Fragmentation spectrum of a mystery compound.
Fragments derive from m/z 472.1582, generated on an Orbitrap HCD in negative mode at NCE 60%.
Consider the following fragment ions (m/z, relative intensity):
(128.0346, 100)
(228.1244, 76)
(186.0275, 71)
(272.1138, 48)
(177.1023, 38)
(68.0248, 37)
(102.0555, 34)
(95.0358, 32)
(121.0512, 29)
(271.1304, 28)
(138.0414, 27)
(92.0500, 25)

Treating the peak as [M-H]- leaves a neutral of 472.1582 + 1.0073 = 473.1655 Da.
Considering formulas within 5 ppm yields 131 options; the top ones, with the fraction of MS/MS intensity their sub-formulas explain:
C14H30ClFN9O2PS +0.3 ppm, 100%
C17H27ClF3N5O5 +0.4 ppm, 100%
C18H25F2N7O4S -0.4 ppm, 95%
C16H27F3N5O6P +0.8 ppm, 100%
C20H23N7O7 -0.9 ppm, 100%
Coverage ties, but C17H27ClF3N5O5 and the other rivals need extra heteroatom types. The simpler C20H23N7O7 is right (-0.9 ppm; RDBE 13).
My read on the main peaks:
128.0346 C5H6NO3-, loss of C15H16N6O4
102.0555 C4H8NO2-, loss of C16H14N6O5
95.0358 C3H3N4-, loss of C17H19N3O7
92.0500 C6H6N-, loss of C14H16N6O7
Substructures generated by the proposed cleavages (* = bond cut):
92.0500 *Nc1ccc(*)cc1
Name: Calcium levofolinate; Formula: C20H23N7O7; SMILES: Nc1nc(=O)c2c([nH]1)NCC(CNc1ccc(C(=O)NC(CCC(=O)O)C(=O)O)cc1)N2C=O
Stereoisomers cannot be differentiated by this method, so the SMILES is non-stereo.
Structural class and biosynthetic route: Alkaloids / Pseudoalkaloids / pteridine alkaloids
Documented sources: Homo sapiens
